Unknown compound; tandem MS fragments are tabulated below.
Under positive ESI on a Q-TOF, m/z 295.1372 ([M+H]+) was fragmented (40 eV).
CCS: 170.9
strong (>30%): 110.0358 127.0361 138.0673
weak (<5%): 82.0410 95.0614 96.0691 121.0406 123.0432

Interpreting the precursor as [M+H]+ gives M = 295.1372 - 1.0073, i.e. 294.1299 Da.
Even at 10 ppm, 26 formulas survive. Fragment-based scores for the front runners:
C9H14N10O2 -0.7 ppm, 99%
C11H17F3N4O2 -1.5 ppm, 98%
C14H16F2N4O +2.4 ppm, 99%
Fragment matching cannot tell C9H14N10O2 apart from C14H16F2N4O; the correct formula is C14H16F2N4O (+2.4 ppm, RDBE 8).
Main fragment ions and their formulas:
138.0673 C6H8N3O+, loss of C8H9F2N
127.0361 C7H5F2+, loss of C7H12N4O
110.0358 C4H4N3O+, loss of C10H13F2N
Bond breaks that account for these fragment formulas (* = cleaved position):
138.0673 *C(=O)Nc1cnn(CC)c1
127.0361 *Cc1ccc(F)cc1F
110.0358 *C(=O)Nc1cnn(*)c1
Note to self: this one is c1(F)cc(F)ccc1CN(C)C(=O)Nc1cnn(CC)c1, C14H16F2N4O.
